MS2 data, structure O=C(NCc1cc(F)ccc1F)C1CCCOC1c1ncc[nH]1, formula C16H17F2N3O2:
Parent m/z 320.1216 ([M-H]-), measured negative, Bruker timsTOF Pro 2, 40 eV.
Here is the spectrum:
high: 242.1306	121.0762 [C7H9N2-]	93.0156
